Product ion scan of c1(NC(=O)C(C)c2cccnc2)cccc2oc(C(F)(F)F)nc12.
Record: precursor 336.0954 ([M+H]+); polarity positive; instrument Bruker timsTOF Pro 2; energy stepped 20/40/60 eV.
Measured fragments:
77.039 51
78.035 84
79.042 47 C5H5N+
79.055 31
106.066 999
134.058 75 C8H8NO+
203.043 25 C8H6F3N2O+
318.086 65 C16H11F3N3O+
336.098 950 C16H13F3N3O2+
Ion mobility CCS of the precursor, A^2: 175.1
